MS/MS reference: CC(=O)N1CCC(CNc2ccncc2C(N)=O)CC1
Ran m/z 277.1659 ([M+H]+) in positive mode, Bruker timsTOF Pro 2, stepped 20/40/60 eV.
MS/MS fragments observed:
Mass,I(rel)
277.167,100
260.140,28
218.129,15
138.092,5
123.055,8
121.040,10
98.097,34
96.081,44
81.058,4
80.049,3
79.042,4
78.034,5
Collision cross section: 169.1
